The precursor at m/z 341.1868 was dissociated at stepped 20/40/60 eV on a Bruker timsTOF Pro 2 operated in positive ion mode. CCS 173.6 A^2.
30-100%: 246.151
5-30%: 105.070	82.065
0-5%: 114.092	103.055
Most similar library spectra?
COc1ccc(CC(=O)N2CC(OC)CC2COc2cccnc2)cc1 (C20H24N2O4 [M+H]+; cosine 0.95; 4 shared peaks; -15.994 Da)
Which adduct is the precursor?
[M+H]+
Candidate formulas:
C13H30ClN4O2P (+0.1 ppm), C14H30Cl2N4O (-0.4 ppm), C18H29O4P (-2.4 ppm), C20H24N2O3 (+2.4 ppm); 41 CHNOPSFCl formulas within 10 ppm
Which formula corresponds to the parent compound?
C20H24N2O3
Ion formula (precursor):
C20H25N2O3+
Annotate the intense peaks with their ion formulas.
246.151 C15H20NO2+; 105.070 C8H9+; 82.065 C5H8N+
Assigned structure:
COC1CC(COc2cccnc2)N(C(=O)Cc2ccccc2C)C1
